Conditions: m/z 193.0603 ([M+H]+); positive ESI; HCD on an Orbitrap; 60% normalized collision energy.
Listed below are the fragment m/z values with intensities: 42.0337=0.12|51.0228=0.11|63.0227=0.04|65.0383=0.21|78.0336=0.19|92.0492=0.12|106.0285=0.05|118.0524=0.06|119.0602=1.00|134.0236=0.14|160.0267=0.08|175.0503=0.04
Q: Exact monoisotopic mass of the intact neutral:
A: 192.0535
Q: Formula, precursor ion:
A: C9H9N2O3+
Q: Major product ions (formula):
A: 175.0503 C9H7N2O2+, 160.0267 C8H4N2O2+, 119.0602 C7H7N2+, 118.0524 C7H6N2+, 51.0228 C4H3+
Q: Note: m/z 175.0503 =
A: C9H7N2O2+
Q: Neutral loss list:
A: H2O (water) to 175.0503
Q: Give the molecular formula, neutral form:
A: C9H8N2O3
Q: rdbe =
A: 7
Q: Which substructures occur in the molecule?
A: carboxylic acid, furan, pyrazole
Q: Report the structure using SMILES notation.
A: C(=O)(O)c1occc1-c1cnn(C)c1
